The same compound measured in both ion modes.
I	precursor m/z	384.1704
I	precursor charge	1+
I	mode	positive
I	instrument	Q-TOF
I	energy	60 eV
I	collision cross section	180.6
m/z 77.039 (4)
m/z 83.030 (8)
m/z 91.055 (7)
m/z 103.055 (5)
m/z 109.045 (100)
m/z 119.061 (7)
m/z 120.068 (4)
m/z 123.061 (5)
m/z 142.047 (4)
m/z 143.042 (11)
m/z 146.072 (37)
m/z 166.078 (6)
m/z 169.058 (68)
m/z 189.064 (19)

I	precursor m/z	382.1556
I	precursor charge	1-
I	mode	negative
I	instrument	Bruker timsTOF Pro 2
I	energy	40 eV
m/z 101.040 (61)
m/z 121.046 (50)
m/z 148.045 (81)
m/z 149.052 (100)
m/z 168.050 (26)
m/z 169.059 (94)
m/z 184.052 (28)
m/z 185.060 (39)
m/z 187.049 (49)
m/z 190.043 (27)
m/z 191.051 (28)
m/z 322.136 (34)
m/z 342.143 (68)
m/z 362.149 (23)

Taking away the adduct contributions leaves 383.1631 from 384.1704 as [M+H]+, 383.1629 from 382.1556 as [M-H]-.
formula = C19H21F4N3O
fragments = from the [M-H]- precursor, 342.143 C19H18F2N3O-, 169.059 C8H7F2N2-, 149.052 C8H6FN2-, 121.046 C8H6F-, 101.040 C8H5-
smiles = CC(C)(CNC(=O)C1CCc2[nH]nc(C(F)(F)F)c2C1)c1cccc(F)c1
